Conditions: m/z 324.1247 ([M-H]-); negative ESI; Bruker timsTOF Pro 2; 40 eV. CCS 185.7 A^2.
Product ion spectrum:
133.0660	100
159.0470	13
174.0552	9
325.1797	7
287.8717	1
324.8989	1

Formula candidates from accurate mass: C11H21ClFN5O3 (+0.9 ppm), C13H25Cl2N3O2 (-1.2 ppm), C19H19NO4 (+1.7 ppm), C20H15N5 (-2.4 ppm); 44 CHNOPSFCl formulas within 10 ppm
Best-fit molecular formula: C19H19NO4
Fragmentation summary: 174.0552 C10H8NO2-; 159.0470 C10H7O2-; 133.0660 C9H9O-
Present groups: carboxylic acid; amide; benzene ring
Give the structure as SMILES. O=C(O)c1ccc(CCNC(=O)C2CCOc3ccccc32)cc1
